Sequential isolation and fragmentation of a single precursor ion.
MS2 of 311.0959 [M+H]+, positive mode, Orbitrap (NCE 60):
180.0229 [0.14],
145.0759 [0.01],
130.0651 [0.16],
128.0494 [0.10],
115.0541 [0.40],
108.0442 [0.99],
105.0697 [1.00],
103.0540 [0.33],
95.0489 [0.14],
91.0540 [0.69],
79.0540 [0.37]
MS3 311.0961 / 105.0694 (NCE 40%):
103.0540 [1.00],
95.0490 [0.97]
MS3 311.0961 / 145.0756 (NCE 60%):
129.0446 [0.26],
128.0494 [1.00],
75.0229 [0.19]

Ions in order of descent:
C16H15N4OS+, minus C8H6N4OS gives C8H9+
Molecular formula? C16H14N4OS
Compound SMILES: Cc1occc1-c1nnc2sc(CCc3ccccc3)nn12
